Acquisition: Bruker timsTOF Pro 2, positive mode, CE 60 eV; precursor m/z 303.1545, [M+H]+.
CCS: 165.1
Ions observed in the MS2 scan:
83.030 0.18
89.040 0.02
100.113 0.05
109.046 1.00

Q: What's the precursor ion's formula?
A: C14H24FN2O2S+
Q: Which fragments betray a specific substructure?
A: 109.046 = fluorobenzyl
Q: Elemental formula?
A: C14H23FN2O2S
Q: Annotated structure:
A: CCN(CC)C(C)CNS(=O)(=O)Cc1ccc(F)cc1
Q: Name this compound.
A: N-[2-(diethylamino)propyl]-1-(4-fluorophenyl)methanesulfonamide
